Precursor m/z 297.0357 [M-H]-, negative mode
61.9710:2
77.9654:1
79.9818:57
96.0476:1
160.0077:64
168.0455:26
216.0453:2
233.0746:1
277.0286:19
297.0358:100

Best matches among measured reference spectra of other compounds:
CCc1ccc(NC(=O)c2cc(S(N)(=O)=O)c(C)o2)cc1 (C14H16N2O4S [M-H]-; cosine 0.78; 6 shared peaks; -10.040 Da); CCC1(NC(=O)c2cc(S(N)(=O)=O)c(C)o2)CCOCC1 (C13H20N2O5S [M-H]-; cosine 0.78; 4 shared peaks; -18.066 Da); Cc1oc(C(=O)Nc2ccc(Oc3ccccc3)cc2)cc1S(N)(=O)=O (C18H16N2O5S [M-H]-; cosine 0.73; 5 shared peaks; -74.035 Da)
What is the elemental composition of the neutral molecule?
C12H11FN2O4S
Give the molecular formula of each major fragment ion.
168.0455 C11H6NO-, 160.0077 C5H6NO3S-, 79.9818 H2NO2S-
Annotated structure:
Cc1oc(C(=O)Nc2ccccc2F)cc1S(N)(=O)=O
Which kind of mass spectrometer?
Bruker timsTOF Pro 2
CE:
20 eV
CCS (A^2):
169.8
